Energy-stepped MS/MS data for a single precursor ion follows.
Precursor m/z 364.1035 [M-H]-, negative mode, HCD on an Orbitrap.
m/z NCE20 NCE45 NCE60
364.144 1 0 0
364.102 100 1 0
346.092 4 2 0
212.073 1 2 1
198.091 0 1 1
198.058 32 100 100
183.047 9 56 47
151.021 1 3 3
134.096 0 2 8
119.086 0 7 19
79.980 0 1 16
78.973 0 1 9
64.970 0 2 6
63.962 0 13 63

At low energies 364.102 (C18H22NO3S2-) dominates the spectrum; 198.058 (C9H12NO2S-) does so at high energies.
Fragments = 198.058 C9H12NO2S-; 183.047 C9H11O2S-; 119.086 C9H11-; 79.980 H2NO2S-; 63.962 O2S-
Formula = C18H23NO3S2
Smiles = Cc1cc(C)c(S(=O)(=O)NCC2(O)CCCc3sccc32)cc1C
